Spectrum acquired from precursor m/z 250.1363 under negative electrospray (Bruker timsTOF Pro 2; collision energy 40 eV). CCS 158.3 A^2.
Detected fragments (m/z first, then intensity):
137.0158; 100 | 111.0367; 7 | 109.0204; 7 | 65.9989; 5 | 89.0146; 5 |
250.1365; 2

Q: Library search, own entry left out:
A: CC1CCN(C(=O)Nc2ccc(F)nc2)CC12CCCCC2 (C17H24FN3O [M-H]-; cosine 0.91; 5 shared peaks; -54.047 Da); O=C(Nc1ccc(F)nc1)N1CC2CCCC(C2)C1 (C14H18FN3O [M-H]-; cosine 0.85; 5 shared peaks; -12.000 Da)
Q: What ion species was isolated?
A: [M-H]-
Q: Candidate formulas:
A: C13H18FN3O (+0.7 ppm), C10H19F2N3O2 (-3.8 ppm), C12H23ClFNO (-6.5 ppm); 9 CHNOPSFCl formulas within 10 ppm
Q: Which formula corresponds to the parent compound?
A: C13H18FN3O
Q: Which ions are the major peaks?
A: 137.0158 C6H2FN2O-, 111.0367 C5H4FN2-, 109.0204 C5H2FN2-
Q: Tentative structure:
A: CC1CCCCN(C(=O)Nc2ccc(F)nc2)C1
